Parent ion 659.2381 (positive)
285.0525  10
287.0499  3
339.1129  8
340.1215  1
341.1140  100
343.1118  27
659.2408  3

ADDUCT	[2M+Na]+
FORMULA	C16H19ClN4O
FRAGMENTS	341.1140 C16H19ClN4NaO+
INSTRUMENT	Bruker timsTOF Pro 2
COLLISION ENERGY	20/40/60 eV combined
CCS	261.0
